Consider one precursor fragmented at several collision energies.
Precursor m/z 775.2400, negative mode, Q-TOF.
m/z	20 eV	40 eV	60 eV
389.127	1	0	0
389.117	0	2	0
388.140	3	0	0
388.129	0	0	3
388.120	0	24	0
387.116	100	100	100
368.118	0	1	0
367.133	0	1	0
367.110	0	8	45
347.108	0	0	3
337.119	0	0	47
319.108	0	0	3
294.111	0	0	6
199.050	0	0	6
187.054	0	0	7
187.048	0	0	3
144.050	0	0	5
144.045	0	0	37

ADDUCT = [2M-H]-
FRAGMENTS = 387.116 C20H17F2N2O4-; 367.110 C20H16FN2O4-; 144.045 C9H6NO-
FORMULA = C20H18F2N2O4
SMILES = c1ccc2c(C(=O)NCCc3ccc(OC)c(OC(F)F)c3)c[nH]c(=O)c2c1
NAME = N-{2-[3-(difluoromethoxy)-4-methoxyphenyl]ethyl}-1-oxo-1,2-dihydroisoquinoline-4-carboxamide
